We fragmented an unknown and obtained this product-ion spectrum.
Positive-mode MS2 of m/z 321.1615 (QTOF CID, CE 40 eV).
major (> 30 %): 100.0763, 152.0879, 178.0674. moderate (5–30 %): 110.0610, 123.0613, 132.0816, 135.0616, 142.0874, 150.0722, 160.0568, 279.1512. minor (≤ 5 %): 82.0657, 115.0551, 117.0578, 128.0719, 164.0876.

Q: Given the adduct [M+H]+, what is the neutral mass? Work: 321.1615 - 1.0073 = 320.1542 Da.
Considering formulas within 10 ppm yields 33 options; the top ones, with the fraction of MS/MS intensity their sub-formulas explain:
C8H23F2N6O3P +1.5 ppm, 84%
C17H21FN2O3 +1.9 ppm, 99%
C11H22FN6O2P +5.1 ppm, 79%
C10H18F2N8O2 +6.7 ppm, 79%
C12H24N4O4S +7.5 ppm, 87%
Only C17H21FN2O3 explains m/z 135.0616, assigning it to C9H8F+; C12H24N4O4S does not.
C17H21FN2O3 (+1.9 ppm, RDBE 8) gives the best fit to the product ions.
Observed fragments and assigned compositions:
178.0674 C10H9FNO+, loss of C7H13NO2
160.0568 C10H7FN+, loss of C7H15NO3
152.0879 C9H11FN+, loss of C8H11NO3
135.0616 C9H8F+, loss of C8H14N2O3
100.0763 C5H10NO+, loss of C12H12FNO2
For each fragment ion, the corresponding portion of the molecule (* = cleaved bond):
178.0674 *C(=O)N1CCc2cc(F)ccc2C1
152.0879 *N1CCc2cc(F)ccc2C1
135.0616 *CCc1cc(F)ccc1C*
Pretty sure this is 1-[3-(6-fluoro-1,2,3,4-tetrahydroisoquinoline-2-carbonyl)-3-hydroxypiperidin-1-yl]ethan-1-one, C17H21FN2O3, SMILES CC(=O)N1CCCC(O)(C(=O)N2CCc3cc(F)ccc3C2)C1.
